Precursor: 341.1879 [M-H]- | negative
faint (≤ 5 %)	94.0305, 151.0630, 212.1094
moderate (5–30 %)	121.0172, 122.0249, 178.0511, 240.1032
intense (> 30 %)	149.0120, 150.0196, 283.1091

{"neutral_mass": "342.1943", "candidate_formulas": "C15H29F3N2OS (-0.3 ppm), C20H26N2O3 (+2.4 ppm), C13H23FN8O2 (+6.9 ppm); 39 CHNOPSFCl formulas within 10 ppm", "formula": "C20H26N2O3", "precursor_ion": "C20H25N2O3-", "smiles": "Cc1ccc(C)cc1NCC(=O)Nc1ccc(OCC)c(OCC)c1", "name": "N-(3,4-diethoxyphenyl)-2-[(2,5-dimethylphenyl)amino]acetamide", "instrument": "Bruker timsTOF Pro 2", "collision_energy": "40 eV", "ccs": "197.4"}
